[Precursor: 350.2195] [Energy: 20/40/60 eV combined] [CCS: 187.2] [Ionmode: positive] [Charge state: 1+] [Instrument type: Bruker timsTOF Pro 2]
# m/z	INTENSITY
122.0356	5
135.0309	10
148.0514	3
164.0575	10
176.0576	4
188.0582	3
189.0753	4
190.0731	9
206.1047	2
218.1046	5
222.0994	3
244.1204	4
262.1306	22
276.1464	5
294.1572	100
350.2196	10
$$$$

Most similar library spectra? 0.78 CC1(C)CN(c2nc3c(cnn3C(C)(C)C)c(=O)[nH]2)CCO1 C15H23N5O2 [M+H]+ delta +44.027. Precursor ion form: [M+H]+. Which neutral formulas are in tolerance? C14H28FN5O4 (-0.9 ppm), C17H27N5O3 (+2.4 ppm), C15H29F2N5S (+3.0 ppm), C16H31NO7 (+6.2 ppm), C14H31N5O3S (-7.3 ppm); 19 CHNOPSFCl formulas within 10 ppm. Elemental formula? C17H27N5O3. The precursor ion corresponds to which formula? C17H28N5O3+. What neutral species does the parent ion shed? C4H8 (butene) to 294.1572. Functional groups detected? methoxy; morpholine; pyrazole; pyrimidine. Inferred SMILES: COCC1CN(c2nc3c(cnn3C(C)(C)C)c(=O)[nH]2)CC(C)(C)O1.
